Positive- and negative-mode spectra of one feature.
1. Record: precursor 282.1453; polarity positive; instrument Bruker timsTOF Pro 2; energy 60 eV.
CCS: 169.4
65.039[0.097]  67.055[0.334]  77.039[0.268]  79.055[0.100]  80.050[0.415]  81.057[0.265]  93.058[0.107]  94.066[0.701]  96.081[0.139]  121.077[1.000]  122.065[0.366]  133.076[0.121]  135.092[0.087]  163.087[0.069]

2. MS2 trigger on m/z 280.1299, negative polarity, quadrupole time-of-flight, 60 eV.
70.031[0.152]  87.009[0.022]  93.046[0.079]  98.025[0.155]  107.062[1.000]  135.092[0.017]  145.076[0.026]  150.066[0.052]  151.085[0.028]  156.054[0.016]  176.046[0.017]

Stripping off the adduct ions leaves 281.1380 from 282.1453 as [M+H]+, 281.1372 from 280.1299 as [M-H]-.
MolecularFormula: C13H19N3O4. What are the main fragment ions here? from the [M+H]+ precursor, 163.087 C9H11N2O+, 135.092 C8H11N2+, 133.076 C8H9N2+, 121.077 C7H9N2+. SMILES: Cc1ncc(C(=O)NCC(C)(O)C(=O)O)c(C(C)C)n1.
